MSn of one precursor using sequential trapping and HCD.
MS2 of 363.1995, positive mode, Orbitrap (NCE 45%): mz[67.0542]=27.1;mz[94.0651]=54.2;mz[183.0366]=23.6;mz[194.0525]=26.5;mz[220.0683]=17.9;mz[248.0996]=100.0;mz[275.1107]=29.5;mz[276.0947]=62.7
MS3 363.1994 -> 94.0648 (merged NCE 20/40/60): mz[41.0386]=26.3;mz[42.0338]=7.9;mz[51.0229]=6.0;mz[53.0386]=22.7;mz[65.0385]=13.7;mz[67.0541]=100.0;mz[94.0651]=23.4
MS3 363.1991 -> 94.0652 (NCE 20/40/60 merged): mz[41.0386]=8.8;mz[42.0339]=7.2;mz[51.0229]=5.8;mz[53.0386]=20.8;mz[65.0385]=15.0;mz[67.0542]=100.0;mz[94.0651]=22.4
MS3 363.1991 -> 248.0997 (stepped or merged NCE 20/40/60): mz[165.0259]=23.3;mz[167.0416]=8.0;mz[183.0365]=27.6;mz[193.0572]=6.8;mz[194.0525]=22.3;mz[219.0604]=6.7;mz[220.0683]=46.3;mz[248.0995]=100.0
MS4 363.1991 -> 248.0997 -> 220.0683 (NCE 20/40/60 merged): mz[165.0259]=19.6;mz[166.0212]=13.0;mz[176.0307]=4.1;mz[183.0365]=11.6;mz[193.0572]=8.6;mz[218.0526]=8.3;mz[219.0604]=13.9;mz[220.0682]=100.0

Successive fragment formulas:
C19H25F2N4O+ -(C13H17F2N3O)-> C6H8N+
C19H25F2N4O+ -(C13H17F2N3O)-> C6H8N+
C19H25F2N4O+ -(C6H13NO)-> C13H12F2N3+ -(C2H4)-> C11H8F2N3+
Which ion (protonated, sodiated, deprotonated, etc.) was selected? [M+H]+
What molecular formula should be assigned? C19H24F2N4O
Proposed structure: CCCC(C)NC(=O)C1CCCN(c2cnc3cc(F)c(F)cc3n2)C1
